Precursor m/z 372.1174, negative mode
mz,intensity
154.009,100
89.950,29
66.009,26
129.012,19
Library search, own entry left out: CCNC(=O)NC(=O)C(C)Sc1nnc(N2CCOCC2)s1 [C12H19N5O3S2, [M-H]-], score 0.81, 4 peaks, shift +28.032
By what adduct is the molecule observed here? [M-H]-
What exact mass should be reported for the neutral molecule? 373.1242
Candidate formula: C14H23N5O3S2
Which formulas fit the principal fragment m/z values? 154.009 C5H4N3OS-; 129.012 C4H5N2OS-
What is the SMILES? CC(Sc1nnc(N2CCOCC2)s1)C(=O)NC(=O)NC(C)(C)C
Instrument: Bruker timsTOF Pro 2
CE: 60 eV
CCS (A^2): 191.0
